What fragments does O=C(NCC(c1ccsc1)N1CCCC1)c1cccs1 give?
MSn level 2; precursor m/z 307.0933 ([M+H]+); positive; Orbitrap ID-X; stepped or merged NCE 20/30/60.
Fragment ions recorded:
       m/z       Int. annotation
--------------------------------
   72.0804          7    C4H10N+
  105.0330          2
  110.9895        100    C5H3OS+
  152.0162          2   C7H6NOS+
  178.0861          3
  218.9933          3  C11H7OS2+
  236.0198         51 C11H10NOS2+
  307.0920         14 C15H19N2OS2+
